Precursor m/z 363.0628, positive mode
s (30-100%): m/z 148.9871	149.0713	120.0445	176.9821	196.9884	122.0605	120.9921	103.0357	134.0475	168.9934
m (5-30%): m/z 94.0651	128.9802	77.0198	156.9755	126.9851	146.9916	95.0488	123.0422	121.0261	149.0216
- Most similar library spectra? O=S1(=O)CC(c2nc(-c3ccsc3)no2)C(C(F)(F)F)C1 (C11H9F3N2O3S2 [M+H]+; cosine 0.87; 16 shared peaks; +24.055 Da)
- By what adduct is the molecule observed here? [M+H]+
- Candidate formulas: C12H8ClFN10O (0.0 ppm), C16H11FN2O7 (+1.4 ppm), C14H13F3N2O4S (+2.0 ppm), C12H21F2O4PS2 (-8.8 ppm), C10H9F3N8O2S (+9.4 ppm); 161 CHNOPSFCl formulas within 10 ppm
- From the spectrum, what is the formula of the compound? C14H13F3N2O4S
- What's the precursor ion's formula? C14H14F3N2O4S+
- Which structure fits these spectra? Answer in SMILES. COc1ccccc1-c1noc(C2CS(=O)(=O)CC2C(F)(F)F)n1
- Which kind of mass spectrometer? Bruker timsTOF Pro 2
- Which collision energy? 40 eV
- Collision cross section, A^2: 170.1
